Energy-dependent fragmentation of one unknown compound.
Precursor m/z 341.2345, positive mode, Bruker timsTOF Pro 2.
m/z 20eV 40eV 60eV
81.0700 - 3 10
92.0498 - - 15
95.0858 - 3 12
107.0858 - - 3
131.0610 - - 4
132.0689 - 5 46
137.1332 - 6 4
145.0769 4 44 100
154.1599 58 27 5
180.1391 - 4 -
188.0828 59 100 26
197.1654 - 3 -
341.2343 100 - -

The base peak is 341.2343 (C20H29N4O+) when the collision energy is low and 145.0769 (C9H9N2+) when it is high.
Which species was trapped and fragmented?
[M+H]+
What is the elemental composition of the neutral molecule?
C20H28N4O
Annotated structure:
CC1(C)CC2CC(C)(CN2C(=O)NCCc2nc3ccccc3[nH]2)C1
Name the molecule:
N-[2-(1H-1,3-benzodiazol-2-yl)ethyl]-1,3,3-trimethyl-6-azabicyclo[3.2.1]octane-6-carboxamide
